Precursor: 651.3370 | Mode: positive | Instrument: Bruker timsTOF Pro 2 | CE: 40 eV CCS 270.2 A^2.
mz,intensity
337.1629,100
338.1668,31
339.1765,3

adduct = [2M+Na]+
formula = C17H22N4O2
